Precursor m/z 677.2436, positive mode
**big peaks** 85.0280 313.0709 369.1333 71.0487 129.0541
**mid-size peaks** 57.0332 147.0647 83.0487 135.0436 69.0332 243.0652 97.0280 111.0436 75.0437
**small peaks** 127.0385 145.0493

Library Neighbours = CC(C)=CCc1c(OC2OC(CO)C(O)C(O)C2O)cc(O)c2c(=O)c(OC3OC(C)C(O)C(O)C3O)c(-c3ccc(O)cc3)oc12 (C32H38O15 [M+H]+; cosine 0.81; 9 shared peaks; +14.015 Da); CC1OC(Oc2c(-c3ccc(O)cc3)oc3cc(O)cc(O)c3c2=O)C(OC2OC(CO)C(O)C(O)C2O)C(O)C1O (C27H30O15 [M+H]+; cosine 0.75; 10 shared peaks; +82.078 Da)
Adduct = [M+H]+
Formula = C33H40O15
Precursor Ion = C33H41O15+
Np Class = Shikimates and Phenylpropanoids / Flavonoids / Flavonols
Name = Sagittatoside A
Smiles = COc1ccc(-c2oc3c(CC=C(C)C)c(O)cc(O)c3c(=O)c2OC2OC(C)C(O)C(O)C2OC2OC(CO)C(O)C(O)C2O)cc1
Main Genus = Epimedium
Instrument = Orbitrap ID-X
Collision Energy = merged NCE 15/20/30/60
